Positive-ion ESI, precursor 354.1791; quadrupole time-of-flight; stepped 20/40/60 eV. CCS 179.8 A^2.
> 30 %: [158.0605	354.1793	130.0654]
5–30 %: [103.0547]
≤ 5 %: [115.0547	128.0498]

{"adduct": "[M+H]+", "precursor_ion": "C18H23F3N3O+", "formula": "C18H22F3N3O", "groups": "tertiary amine, benzene ring, pyridine, piperazine, trifluoromethyl", "smiles": "CC1(C)CN(CC(F)(F)F)CCN1Cc1cc2ccccc2[nH]c1=O"}
